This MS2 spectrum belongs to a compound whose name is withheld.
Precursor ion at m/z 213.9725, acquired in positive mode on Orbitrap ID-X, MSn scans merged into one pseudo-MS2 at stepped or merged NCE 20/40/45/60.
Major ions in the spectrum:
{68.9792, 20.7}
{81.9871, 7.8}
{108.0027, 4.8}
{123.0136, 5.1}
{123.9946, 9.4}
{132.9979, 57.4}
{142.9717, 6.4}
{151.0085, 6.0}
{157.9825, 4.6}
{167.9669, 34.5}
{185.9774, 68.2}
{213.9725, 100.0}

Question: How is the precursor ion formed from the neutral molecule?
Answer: [M+H]+
Question: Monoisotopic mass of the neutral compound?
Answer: 212.9651
Question: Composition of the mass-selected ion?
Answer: C8H5ClNO2S+
Question: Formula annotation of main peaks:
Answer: 185.9774 C7H5ClNOS+; 167.9669 C7H3ClNS+; 151.0085 C7H5NOS+; 132.9979 C7H3NS+
Question: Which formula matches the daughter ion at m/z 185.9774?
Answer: C7H5ClNOS+
Question: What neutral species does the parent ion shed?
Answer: CO (carbon monoxide) to 185.9774, CH2O2 (formic acid (or H2O + CO)) to 167.9669
Question: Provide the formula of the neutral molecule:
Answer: C8H4ClNO2S
Question: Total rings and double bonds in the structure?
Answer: 7
Question: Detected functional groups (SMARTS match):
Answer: carboxylic acid; benzene ring; thiazole; aryl chloride
Question: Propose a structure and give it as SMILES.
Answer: O=C(O)c1nc2cc(Cl)ccc2s1
